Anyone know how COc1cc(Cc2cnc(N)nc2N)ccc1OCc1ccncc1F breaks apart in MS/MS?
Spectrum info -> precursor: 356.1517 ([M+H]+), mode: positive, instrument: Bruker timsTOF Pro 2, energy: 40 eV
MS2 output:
111.0488 (15, C6H6FN+), 123.0682 (6), 188.1049 (3), 208.1177 (2), 216.1117 (2, C12H14N3O+), 217.1064 (10, C11H13N4O+), 217.1115 (5), 245.1032 (100, C12H13N4O2+)
CCS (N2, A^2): 175.0
